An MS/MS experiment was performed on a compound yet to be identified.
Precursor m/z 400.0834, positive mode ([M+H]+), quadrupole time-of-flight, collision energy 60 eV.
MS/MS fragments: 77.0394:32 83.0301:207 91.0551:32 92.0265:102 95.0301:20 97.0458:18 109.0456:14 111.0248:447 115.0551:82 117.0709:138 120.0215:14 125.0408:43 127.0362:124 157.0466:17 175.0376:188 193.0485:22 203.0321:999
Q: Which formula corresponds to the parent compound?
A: C18H16F3NO4S
Q: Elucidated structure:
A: C(=O)(NC1CS(=O)(=O)Cc2ccccc21)c1ccc(OCC(F)(F)F)cc1
